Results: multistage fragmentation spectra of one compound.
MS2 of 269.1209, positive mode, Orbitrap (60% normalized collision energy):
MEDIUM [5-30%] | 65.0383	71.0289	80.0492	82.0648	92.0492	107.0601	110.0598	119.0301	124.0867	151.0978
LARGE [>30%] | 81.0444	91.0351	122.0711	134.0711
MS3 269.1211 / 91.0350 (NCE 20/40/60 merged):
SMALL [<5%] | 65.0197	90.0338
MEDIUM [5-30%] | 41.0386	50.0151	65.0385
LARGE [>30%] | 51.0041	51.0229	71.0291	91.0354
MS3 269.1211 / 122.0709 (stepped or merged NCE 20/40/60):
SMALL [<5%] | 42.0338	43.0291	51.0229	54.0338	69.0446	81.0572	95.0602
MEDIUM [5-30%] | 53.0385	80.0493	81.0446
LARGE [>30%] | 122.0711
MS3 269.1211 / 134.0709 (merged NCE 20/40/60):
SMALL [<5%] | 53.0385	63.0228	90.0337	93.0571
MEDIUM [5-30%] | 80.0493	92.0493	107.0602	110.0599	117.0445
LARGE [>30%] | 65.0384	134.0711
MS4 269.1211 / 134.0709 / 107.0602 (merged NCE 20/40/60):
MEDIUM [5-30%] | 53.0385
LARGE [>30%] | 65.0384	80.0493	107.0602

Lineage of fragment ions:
C12H15F2N4O+, minus C8H10N4O gives C4H5F2+
C12H15F2N4O+, minus C6H7F2NO gives C6H8N3+
C12H15F2N4O+, minus C5H7F2NO gives C7H8N3+, minus CHN gives C6H7N2+
ADDUCT: [M+H]+
FORMULA: C12H14F2N4O
SMILES: C1Cc2nc(N)ncc2CN1C(=O)C1CC1C(F)F
